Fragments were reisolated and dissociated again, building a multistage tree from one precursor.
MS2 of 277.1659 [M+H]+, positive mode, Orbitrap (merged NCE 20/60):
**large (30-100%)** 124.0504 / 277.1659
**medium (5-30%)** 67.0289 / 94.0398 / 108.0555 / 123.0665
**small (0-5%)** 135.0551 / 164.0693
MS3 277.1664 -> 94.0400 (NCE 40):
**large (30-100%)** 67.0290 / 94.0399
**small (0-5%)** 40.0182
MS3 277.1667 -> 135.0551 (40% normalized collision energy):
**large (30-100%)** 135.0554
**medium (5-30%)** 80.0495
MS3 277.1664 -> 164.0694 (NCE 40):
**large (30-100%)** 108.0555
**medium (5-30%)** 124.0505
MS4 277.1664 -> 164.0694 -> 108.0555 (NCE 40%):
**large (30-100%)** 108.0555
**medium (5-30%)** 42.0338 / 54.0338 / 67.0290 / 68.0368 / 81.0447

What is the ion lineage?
C14H21N4O2+ -(C7H14N2O)-> C7H7N2O+
C14H21N4O2+ -(C7H13O)-> C7H8N4O+
Question: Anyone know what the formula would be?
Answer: C14H20N4O2
Question: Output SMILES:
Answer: CCC1CC(Cc2nc(-c3cncn3C)no2)CCO1
